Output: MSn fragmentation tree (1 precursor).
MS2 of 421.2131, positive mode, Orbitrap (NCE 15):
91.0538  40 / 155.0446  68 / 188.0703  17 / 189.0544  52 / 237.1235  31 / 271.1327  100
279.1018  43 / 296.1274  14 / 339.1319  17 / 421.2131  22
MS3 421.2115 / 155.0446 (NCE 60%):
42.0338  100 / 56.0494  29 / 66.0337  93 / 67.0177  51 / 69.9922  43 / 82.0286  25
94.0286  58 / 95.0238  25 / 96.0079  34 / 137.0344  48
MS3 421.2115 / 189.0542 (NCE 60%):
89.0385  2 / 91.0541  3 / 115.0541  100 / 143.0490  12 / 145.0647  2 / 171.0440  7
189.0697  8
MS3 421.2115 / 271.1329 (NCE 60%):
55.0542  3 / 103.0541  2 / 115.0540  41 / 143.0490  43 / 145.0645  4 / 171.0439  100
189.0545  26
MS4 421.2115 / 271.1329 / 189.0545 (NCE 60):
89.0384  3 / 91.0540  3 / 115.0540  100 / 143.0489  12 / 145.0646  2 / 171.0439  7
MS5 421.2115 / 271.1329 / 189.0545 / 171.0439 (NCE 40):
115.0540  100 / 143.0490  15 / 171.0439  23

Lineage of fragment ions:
C25H29N2O4+, minus C19H22O gives C6H7N2O3+
C25H29N2O4+, minus C14H20N2O gives C11H9O3+
C25H29N2O4+, minus C8H10N2O gives C17H19O3+, minus C6H10 gives C11H9O3+, minus H2O gives C11H7O2+
adduct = [M+H]+
formula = C25H28N2O4
smiles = CC1=C(C(=O)OC2CCCC2C)C(c2ccccc2OCc2ccccc2)NC(=O)N1
